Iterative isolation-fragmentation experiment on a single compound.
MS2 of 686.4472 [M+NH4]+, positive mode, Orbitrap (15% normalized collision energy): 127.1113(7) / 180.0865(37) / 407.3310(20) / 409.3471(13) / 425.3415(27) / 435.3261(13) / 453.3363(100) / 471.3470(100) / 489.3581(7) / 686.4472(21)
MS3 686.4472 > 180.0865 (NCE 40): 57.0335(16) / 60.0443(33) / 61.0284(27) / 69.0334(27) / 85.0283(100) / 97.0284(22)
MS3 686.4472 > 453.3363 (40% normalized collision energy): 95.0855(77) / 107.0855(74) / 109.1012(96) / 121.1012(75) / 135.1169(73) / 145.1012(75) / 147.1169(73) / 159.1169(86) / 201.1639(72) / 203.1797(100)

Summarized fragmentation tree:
C36H64NO11+ -(C6H19NO8)-> C30H45O3+
FORMULA: C36H60O11
SMILES: CC(CCC(O)C(C)(C)O)C1CCC2(C)C3CCC4C(C)(C(=O)OC5OC(CO)C(O)C(O)C5O)C(O)CC(O)C45CC35CCC12C
